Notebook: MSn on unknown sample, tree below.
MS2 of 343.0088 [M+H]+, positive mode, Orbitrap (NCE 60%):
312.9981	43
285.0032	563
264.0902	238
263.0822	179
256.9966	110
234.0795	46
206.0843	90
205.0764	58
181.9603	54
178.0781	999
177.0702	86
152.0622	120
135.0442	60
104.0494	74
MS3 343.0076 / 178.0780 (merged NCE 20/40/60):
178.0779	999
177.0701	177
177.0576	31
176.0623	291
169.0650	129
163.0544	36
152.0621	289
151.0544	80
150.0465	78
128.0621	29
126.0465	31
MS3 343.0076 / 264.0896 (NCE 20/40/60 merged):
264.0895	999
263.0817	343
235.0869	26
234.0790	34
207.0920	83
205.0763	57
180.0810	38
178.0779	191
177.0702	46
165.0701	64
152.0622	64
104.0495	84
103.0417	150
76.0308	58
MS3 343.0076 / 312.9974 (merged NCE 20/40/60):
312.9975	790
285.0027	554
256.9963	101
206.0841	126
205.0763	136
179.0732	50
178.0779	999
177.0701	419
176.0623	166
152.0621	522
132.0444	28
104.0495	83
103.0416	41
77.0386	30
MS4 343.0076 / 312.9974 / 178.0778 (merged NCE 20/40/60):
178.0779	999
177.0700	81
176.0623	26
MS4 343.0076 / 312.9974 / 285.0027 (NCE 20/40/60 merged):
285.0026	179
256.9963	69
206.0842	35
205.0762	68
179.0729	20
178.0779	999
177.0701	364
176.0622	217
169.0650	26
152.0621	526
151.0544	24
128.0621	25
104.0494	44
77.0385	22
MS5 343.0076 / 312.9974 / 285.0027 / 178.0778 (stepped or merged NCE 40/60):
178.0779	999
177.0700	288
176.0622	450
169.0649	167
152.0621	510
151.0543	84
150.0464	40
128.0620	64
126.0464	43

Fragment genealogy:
C16H12BrN2O2+, minus Br gives C16H12N2O2+
C16H12BrN2O2+, minus CH2O gives C15H10BrN2O+, minus CO gives C14H10BrN2+
- Deduce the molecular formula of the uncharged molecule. C16H11BrN2O2
- Compound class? Pyrazoles
- Translate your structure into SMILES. C1Oc2ccc(-c3cc(-c4cccc(Br)c4)n[nH]3)cc2O1
